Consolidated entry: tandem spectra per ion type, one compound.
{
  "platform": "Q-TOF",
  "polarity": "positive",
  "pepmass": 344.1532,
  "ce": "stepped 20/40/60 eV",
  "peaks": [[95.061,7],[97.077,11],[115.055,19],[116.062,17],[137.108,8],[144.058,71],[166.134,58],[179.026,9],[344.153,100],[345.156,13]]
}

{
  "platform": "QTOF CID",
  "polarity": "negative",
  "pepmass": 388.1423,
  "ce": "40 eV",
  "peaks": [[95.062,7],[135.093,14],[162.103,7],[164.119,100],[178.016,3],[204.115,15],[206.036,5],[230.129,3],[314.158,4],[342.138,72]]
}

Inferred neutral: 343.1459 from 344.1532 as [M+H]+; 343.1441 from 388.1423 as [M+HCOO]-
{"formula": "C19H22ClN3O", "fragments": "from the [M+H]+ precursor, 179.026 C10H8ClO+, 166.134 C9H16N3+, 116.062 C9H8+, 115.055 C9H7+, 97.077 C5H9N2+", "name": "1-[2-(3-chlorophenyl)cyclopropanecarbonyl]-3-(5-methyl-1H-pyrazol-3-yl)piperidine", "smiles": "c1ccc(Cl)cc1C1CC1C(=O)N1CCCC(c2cc(C)[nH]n2)C1"}
